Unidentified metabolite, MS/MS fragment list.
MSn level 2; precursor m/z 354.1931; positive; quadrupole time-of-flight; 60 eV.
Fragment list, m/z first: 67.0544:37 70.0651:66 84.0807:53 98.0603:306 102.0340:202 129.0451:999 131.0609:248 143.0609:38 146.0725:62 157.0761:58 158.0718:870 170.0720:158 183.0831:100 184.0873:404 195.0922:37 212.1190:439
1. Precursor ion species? [M+H]+
2. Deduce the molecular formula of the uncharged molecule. C19H23N5O2
3. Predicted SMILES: O=C1CCCC(C(=O)N2CCCC2CNc2cnc3ccccc3n2)N1
